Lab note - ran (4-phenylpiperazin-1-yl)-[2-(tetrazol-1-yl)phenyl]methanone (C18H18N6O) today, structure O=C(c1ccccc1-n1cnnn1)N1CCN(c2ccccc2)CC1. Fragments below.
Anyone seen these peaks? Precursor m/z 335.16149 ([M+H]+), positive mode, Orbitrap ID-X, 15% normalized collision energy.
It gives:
strong (>30%): 188.08185 145.03963
medium (5-30%): 163.12297 307.15540 214.09758 335.16135 146.09642 147.05525
